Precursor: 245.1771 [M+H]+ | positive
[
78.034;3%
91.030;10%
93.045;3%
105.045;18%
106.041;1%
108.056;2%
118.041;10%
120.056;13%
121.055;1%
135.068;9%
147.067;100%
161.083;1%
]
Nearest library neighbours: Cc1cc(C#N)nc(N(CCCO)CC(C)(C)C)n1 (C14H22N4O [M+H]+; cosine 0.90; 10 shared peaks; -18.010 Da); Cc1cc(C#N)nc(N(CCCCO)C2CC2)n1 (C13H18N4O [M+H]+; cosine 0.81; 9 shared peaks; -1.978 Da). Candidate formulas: C11H21FN4O (-0.5 ppm), C13H25ClN2 (-3.3 ppm), C14H20N4 (+4.2 ppm), C11H24N4S (-9.6 ppm), C13H24O4 (+9.7 ppm). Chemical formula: C14H20N4. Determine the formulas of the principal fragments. 147.067 C7H7N4+, 120.056 C6H6N3+, 105.045 C6H5N2+. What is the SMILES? Cc1cc(C#N)nc(N2CC(C)(C)C2C(C)C)n1. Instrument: Bruker timsTOF Pro 2. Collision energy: 40 eV.
